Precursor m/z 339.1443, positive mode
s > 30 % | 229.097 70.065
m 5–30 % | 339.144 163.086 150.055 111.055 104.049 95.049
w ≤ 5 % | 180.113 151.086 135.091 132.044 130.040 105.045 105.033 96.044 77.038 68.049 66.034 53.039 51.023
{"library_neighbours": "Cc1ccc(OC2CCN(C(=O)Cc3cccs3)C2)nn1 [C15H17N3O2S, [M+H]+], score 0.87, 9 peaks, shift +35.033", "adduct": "[M+H]+", "candidate_formulas": "C18H18N4O3 (-2.6 ppm), C11H18N10OS (-4.6 ppm), C16H17F3N4O (+4.7 ppm), C11H24ClN6O2P (-4.9 ppm); 29 CHNOPSFCl formulas within 5 ppm", "formula": "C18H18N4O3", "fragments": "229.097 C13H13N2O2+; 163.086 C9H11N2O+; 111.055 C5H7N2O+; 95.049 C6H7O+; 70.065 C4H8N+", "diagnostic_ions": "77.038 = phenyl; 70.065 = pyrrolinium (proline/pyrrolidine immonium)", "smiles": "Cc1ccc(OC2CCN(C(=O)Cc3noc4ccccc34)C2)nn1", "instrument": "Orbitrap ID-X, MSn scans merged into one pseudo-MS2", "collision_energy": "NCE 20/30/40/60 merged"}
